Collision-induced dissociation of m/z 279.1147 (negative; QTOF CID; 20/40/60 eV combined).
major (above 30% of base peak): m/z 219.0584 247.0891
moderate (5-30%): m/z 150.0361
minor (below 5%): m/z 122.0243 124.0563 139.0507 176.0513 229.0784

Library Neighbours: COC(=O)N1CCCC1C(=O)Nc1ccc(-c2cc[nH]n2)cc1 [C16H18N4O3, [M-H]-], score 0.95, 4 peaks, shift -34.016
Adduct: [M-H]-
Formula: C14H17FN2O3
Fragments: 247.0891 C13H12FN2O2-, 219.0584 C11H8FN2O2-, 150.0361 C8H5FNO-
Smiles: COC(=O)N1CCCC1C(=O)Nc1ccc(F)cc1C
Name: methyl 2-[(4-fluoro-2-methylphenyl)carbamoyl]pyrrolidine-1-carboxylate
